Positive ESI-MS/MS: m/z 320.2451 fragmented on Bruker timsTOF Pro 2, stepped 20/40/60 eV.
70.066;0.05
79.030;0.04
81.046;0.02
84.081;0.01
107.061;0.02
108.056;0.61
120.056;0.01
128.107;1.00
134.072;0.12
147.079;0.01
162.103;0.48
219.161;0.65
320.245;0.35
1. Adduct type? [M+H]+
2. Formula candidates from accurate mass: C14H30FN5O2 (-1.7 ppm), C17H29N5O (+1.9 ppm), C14H33N5OS (-8.6 ppm); 7 CHNOPSFCl formulas within 10 ppm
3. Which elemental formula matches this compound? C17H29N5O
4. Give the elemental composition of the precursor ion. C17H30N5O+
5. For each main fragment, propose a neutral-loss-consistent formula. 219.161 C12H19N4+, 162.103 C9H12N3+, 134.072 C7H8N3+, 128.107 C7H14NO+, 108.056 C5H6N3+
6. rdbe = 6
7. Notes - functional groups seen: tertiary amine; piperidine; morpholine
8. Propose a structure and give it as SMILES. CC1COCCN1CCN(C)C1CCN(c2cnccn2)CC1
